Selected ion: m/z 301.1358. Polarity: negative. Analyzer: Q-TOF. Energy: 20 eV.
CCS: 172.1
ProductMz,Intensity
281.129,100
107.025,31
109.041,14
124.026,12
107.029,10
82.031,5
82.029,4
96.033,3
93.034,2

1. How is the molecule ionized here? [M-H]-
2. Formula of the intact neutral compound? C17H19FN2O2
3. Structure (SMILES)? O=C(Cc1ccon1)NC(c1ccccc1F)C1CCCC1
